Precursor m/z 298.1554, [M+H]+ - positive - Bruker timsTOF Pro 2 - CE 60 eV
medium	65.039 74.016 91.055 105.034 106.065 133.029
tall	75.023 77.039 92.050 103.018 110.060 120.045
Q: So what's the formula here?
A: C17H19N3O2
Q: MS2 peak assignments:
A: 120.045 C7H6NO+; 103.018 C7H3O+; 92.050 C6H6N+; 77.039 C6H5+; 75.023 C6H3+
Q: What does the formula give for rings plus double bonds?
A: 10
Q: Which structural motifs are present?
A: amide; benzene ring; pyridine
Q: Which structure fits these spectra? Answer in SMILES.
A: c1(C(=O)Nc2ccnc(C)c2)cccc(C(=O)NCCC)c1
